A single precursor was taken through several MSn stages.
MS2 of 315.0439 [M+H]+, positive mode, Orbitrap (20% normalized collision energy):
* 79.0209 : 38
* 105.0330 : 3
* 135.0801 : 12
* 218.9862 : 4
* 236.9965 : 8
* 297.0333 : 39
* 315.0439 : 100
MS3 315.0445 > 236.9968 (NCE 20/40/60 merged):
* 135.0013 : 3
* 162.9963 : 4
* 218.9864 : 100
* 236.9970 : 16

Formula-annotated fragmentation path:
C15H11N2O4S+ -(C6H6)-> C9H5N2O4S+
1. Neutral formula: C15H10N2O4S
2. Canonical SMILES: c12cc(C(=O)O)c(=O)[nH]c1sc(C(=O)c1ccccc1)c2N
